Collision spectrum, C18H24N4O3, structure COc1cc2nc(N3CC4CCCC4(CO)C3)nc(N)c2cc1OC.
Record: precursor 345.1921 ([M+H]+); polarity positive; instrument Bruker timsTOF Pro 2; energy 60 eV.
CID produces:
medium [5-30%]: [177.0722 / 188.0466 / 189.0772 / 204.0768 / 233.1044 / 257.1041 / 272.1635 / 301.1666]
tall [above 30% of base peak]: [205.0734 / 217.0729 / 311.1507 / 329.1618]
CCS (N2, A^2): 188.3
